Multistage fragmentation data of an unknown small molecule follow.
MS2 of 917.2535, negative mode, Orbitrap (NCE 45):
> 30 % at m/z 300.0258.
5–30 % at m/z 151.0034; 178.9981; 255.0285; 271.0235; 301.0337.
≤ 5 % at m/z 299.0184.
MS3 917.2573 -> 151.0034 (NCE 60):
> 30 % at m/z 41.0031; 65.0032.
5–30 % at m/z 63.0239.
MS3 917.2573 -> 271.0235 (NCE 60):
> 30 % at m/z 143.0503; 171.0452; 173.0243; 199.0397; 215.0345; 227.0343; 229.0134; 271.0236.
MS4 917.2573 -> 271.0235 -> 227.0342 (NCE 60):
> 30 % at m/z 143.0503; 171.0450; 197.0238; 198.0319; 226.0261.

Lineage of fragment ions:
C39H49O25- -(C25H42O19)-> C14H7O6- -(CO2)-> C13H7O4-
ADDUCT: [M-H]-
FORMULA: C39H50O25
CLASS: Flavonoid glycosides
SMILES: CC1OC(OCC2OC(Oc3c(-c4ccc(O)c(O)c4)oc4cc(O)cc(O)c4c3=O)C(OC3OC(C)C(O)C(OC4OC(CO)C(O)C(O)C4O)C3O)C(O)C2O)C(O)C(O)C1O
REPORTED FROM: Monteverdia aquifolia
